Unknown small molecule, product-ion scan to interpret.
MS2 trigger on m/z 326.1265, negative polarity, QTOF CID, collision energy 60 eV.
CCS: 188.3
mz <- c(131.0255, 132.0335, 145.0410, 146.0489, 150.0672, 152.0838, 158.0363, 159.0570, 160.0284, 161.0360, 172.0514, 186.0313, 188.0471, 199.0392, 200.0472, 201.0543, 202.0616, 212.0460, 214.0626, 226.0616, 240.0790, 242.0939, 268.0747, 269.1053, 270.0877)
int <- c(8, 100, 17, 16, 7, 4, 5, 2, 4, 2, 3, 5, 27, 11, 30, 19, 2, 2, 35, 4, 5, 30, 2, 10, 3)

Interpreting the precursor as [M-H]- gives M = 326.1265 + 1.0073, i.e. 327.1338 Da.
Only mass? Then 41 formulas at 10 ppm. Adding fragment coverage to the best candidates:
C16H17N5O3 +1.9 ppm, 100%
C11H18ClN9O +4.6 ppm, 100%
C10H18N9O2P +5.1 ppm, 100%
C14H16F3N5O +9.4 ppm, 99%
Coverage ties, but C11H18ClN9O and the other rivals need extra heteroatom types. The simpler C16H17N5O3 is right (+1.9 ppm; RDBE 11).
Working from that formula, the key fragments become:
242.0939 C13H12N3O2-, loss of C3H4N2O
214.0626 C11H8N3O2-, loss of C5H8N2O
200.0472 C10H6N3O2-, loss of C6H10N2O
188.0471 C9H6N3O2-, loss of C7H10N2O
145.0410 C8H5N2O-, loss of C8H11N3O2
Pieces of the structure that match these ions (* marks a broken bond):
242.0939 *C1CCN(C(=O)c2ccc3[nH]c(=O)[nH]c3c2)CC1
Assigned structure Cc1noc(C2CCN(C(=O)c3ccc4[nH]c(=O)[nH]c4c3)CC2)n1; molecular formula C16H17N5O3.
